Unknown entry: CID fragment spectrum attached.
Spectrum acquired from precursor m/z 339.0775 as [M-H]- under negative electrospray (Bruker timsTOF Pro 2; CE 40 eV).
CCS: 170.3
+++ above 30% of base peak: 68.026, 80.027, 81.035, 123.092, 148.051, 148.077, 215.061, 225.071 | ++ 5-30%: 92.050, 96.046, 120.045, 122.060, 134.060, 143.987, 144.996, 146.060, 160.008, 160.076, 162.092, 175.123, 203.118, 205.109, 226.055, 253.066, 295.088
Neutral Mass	340.0841
Precursor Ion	C13H15N4O5S-
Fragments	295.088 C12H15N4O3S-; 226.055 C10H12NO3S-; 215.061 C7H11N4O2S-; 160.008 C5H6NO3S-; 144.996 C5H5O3S-; 123.092 C7H11N2-; 81.035 C5H5O-; 68.026 C2H2N3-
Neutral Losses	CO2 (carbon dioxide) to 295.088
Formula	C13H16N4O5S
Rdbe	8
Groups	carboxylic acid; sulfonamide; piperidine; furan
Smiles	Cc1cc(S(=O)(=O)N2CCCC(n3ccnn3)C2)oc1C(=O)O
